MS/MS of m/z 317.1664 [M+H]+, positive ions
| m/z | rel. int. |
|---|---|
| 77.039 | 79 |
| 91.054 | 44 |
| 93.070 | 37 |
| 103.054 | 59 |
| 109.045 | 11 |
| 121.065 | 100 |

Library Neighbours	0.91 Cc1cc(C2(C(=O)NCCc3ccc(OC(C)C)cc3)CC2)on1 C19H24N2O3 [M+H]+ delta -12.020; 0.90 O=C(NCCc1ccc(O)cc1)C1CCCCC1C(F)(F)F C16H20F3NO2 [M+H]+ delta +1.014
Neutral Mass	316.1587
Candidate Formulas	C11H21FN8S (-0.8 ppm), C18H21FN2O2 (+1.3 ppm), C8H19F3N8O2 (+2.6 ppm), C10H26ClFN6S (-6.6 ppm); 34 CHNOPSFCl formulas within 10 ppm
Formula	C18H21FN2O2
Precursor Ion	C18H22FN2O2+
Smiles	CCOc1ccc(C(C)NC(=O)NCc2ccccc2F)cc1
Name	3-[1-(4-ethoxyphenyl)ethyl]-1-[(2-fluorophenyl)methyl]urea
Instrument	Bruker timsTOF Pro 2
Collision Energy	60 eV
Ccs	174.7
